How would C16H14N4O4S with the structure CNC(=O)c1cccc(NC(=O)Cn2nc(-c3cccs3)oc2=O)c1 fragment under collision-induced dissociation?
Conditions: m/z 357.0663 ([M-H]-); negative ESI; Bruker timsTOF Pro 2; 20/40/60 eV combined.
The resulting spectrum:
abundant (over 30%): 357.067; 204.078; 257.039; 314.061; 230.057; 149.072; 175.051; 231.065
Ion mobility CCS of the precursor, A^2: 189.5
